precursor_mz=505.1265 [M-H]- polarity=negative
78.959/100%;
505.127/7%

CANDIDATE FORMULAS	C19H28ClFN6O3S2 (+0.2 ppm), C24H27O10P (-0.8 ppm), C15H27FN4O12S (+1.5 ppm), C27H29ClF2OS2 (+4.2 ppm); 256 CHNOPSFCl formulas within 5 ppm
FORMULA	C24H27O10P
FRAGMENTS	78.959 O3P-
DIAGNOSTIC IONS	78.959 = metaphosphate
SMILES	COc1cc(-c2cc(OP(=O)(O)O)cc(-c3cc(OC)c(OC)c(OC)c3)c2)cc(OC)c1OC
NAME	Stafia-1
INSTRUMENT	Orbitrap ID-X
COLLISION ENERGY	20% (normalized)
